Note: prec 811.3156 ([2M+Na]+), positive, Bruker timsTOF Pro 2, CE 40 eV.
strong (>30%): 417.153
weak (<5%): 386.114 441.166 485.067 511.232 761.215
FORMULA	C21H22N4O4
